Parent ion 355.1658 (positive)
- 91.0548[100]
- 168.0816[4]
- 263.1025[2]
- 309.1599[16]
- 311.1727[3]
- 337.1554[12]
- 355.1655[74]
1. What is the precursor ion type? [M+H]+
2. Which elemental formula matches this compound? C20H22N2O4
3. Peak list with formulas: 337.1554 C20H21N2O3+; 309.1599 C19H21N2O2+; 168.0816 C12H10N+; 91.0548 C7H7+
4. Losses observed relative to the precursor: H2O (water) to 337.1554; CH2O2 (formic acid (or H2O + CO)) to 309.1599
5. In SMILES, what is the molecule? O=C(O)c1cc(C(=O)N(Cc2ccccc2)CC2CCOCC2)ccn1
6. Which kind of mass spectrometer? Bruker timsTOF Pro 2
7. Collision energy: 20 eV
8. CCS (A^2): 189.1
